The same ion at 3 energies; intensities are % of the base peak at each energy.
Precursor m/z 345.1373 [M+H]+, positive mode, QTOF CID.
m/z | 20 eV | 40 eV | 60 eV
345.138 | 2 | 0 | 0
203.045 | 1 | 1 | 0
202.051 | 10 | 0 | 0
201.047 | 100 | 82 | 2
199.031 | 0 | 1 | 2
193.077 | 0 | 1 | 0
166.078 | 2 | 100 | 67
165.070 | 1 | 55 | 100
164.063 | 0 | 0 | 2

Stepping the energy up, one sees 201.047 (C13H10Cl+) lose its lead to 165.070 (C13H9+).
Formula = C19H21ClN2O2
Smiles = O=C(O)CN1CCN(C(c2ccccc2)c2ccccc2Cl)CC1
